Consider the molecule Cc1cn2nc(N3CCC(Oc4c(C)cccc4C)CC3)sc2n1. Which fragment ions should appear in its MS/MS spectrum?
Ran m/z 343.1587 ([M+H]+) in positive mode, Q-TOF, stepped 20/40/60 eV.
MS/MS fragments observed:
81.046 : 4
86.007 : 8
109.077 : 23
113.017 : 26
114.025 : 14
153.036 : 5
167.040 : 19 = C6H7N4S+
180.059 : 20 = C8H10N3S+
181.058 : 4
221.086 : 8 = C10H13N4S+
222.093 : 7
343.160 : 100 = C18H23N4OS+
Ion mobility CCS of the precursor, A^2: 188.3
